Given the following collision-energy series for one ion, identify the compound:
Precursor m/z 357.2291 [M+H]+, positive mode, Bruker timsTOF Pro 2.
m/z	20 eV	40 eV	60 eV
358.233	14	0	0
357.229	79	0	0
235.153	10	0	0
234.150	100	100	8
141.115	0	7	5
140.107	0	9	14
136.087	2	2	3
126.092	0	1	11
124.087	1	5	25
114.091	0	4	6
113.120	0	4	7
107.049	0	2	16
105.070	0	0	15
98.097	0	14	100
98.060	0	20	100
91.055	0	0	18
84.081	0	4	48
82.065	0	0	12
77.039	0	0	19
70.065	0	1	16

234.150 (C14H20NO2+) rules the low-energy spectrum, and 98.060 (C5H8NO+) rules the high-energy one.
- Identify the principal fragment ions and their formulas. 234.150 C14H20NO2+; 140.107 C8H14NO+; 126.092 C7H12NO+; 124.087 C6H10N3+; 107.049 C7H7O+; 105.070 C8H9+; 98.097 C6H12N+; 98.060 C5H8NO+
- Formula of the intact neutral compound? C20H28N4O2
- Canonical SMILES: Cn1c(CN2CC(COc3ccccc3)OC(C)(C)C2)nnc1C1CC1
